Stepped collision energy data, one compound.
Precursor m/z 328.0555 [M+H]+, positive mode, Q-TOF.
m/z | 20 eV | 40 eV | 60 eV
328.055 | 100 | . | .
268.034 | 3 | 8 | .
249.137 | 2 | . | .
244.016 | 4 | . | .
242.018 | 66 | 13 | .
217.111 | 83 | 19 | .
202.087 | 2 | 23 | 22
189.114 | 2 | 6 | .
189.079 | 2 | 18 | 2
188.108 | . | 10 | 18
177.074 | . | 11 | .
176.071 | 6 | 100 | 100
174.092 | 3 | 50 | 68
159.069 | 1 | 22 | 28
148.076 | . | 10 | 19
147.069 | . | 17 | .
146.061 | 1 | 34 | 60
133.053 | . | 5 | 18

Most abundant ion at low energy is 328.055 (C14H19BrNO3+); at high energy it is 176.071 (C10H10NO2+).
What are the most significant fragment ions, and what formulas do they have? 242.018 C10H13BrNO+, 217.111 C13H15NO2+, 202.087 C12H12NO2+, 189.079 C11H11NO2+, 188.108 C12H14NO+, 176.071 C10H10NO2+, 174.092 C11H12NO+, 159.069 C10H9NO+. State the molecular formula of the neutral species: C14H18BrNO3. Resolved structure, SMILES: COC(C)C(=O)N1CC(C)(C)Oc2cc(Br)ccc21.
